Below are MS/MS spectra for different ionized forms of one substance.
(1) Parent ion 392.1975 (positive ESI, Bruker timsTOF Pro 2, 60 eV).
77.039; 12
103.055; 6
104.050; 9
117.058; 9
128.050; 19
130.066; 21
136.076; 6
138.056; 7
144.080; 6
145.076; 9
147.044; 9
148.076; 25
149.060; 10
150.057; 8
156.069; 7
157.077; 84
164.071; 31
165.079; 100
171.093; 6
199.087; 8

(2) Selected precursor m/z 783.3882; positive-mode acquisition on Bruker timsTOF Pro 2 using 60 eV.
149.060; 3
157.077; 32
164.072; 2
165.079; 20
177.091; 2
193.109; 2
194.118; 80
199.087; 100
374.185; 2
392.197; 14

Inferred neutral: 391.1902 from 392.1975 as [M+H]+; 391.1905 from 783.3882 as [2M+H]+
- Candidate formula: C23H25N3O3
- Assign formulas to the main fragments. from the [2M+H]+ precursor, 392.197 C23H26N3O3+, 199.087 C12H11N2O+, 194.118 C11H16NO2+, 157.077 C10H9N2+
- SMILES: c1nn(-c2ccccc2)cc1CCC(=O)Nc1cc2c(cc1OCC)CC(C)O2
